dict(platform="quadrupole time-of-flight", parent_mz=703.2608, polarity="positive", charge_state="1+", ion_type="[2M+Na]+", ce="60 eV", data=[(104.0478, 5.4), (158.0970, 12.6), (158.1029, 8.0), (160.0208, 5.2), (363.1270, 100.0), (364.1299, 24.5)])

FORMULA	C18H20N4OS
SMILES	s1cccc1C(C)C(=O)NC(C)(C)c1cn(-c2ccccc2)nn1
